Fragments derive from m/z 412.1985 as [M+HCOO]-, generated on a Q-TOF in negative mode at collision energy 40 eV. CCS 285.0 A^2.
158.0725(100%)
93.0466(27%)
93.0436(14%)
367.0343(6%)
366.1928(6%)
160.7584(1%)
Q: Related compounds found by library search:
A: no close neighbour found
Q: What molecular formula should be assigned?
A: C20H25N5O2
Q: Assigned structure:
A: Cc1c(C(=O)NC2CCN(C(=O)C3CC3)CC2C)cnn1-c1ccncc1
Q: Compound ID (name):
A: N-(1-cyclopropanecarbonyl-3-methylpiperidin-4-yl)-5-methyl-1-(pyridin-4-yl)-1H-pyrazole-4-carboxamide
